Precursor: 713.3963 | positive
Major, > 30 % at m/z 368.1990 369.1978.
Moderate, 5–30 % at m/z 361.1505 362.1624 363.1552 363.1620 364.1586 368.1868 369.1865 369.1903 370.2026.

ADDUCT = [2M+Na]+
NEUTRAL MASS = 345.2052
FORMULA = C19H27N3O3
PRECURSOR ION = C38H54N6NaO6+
INSTRUMENT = Bruker timsTOF Pro 2
COLLISION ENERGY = stepped 20/40/60 eV
CCS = 273.2
